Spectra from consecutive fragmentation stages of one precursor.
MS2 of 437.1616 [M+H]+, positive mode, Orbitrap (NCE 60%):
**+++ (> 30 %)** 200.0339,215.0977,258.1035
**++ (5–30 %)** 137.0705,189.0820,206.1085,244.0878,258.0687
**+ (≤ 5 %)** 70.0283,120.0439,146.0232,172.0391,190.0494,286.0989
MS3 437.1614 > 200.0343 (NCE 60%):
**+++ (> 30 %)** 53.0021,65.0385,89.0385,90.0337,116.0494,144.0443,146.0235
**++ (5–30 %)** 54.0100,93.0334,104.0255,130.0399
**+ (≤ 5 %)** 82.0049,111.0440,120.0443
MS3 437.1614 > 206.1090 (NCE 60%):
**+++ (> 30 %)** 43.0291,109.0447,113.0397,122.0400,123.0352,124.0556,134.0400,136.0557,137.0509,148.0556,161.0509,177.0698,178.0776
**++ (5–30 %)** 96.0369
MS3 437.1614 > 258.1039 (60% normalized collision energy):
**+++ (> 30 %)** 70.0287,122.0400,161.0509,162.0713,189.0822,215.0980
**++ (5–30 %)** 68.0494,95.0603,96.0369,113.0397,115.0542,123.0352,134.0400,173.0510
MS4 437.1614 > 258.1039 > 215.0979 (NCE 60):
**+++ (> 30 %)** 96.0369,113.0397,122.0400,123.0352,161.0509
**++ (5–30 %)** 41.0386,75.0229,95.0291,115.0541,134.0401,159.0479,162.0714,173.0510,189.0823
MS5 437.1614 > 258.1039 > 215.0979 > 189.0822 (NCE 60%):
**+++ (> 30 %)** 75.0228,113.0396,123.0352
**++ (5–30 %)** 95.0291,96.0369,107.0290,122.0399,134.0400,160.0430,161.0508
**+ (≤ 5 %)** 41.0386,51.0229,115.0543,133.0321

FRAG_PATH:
C23H22FN4O4+ -(C12H16FN3O)-> C11H6NO3+
C23H22FN4O4+ -(C12H9NO4)-> C11H13FN3+
C23H22FN4O4+ -(C9H9NO3)-> C14H13FN3O+ -(CHNO)-> C13H12FN2+ -(C2H2)-> C11H10FN2+
1. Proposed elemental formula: C23H21FN4O4
2. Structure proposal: CCc1c(-c2ccc(F)cc2)nn2c1NC(=O)C2CC(=O)Nc1ccccc1C(=O)OC
